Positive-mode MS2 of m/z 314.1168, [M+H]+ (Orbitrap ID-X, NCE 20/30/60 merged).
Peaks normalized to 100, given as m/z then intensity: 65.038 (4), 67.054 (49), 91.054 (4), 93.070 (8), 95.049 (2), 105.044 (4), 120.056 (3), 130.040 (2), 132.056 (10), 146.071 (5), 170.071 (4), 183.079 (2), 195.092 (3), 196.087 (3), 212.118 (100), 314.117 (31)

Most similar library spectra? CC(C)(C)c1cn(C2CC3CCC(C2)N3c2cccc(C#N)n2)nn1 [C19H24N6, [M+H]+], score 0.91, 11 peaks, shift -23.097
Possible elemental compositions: C16H16ClN5 (+0.3 ppm), C11H21FNO6P (+1.5 ppm), C13H17ClFN5O (-3.3 ppm); 20 CHNOPSFCl formulas within 5 ppm
Formula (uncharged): C16H16ClN5
Ion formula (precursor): C16H17ClN5+
Structure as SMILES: N#Cc1ncccc1N1C2CCC1CC(n1cc(Cl)cn1)C2
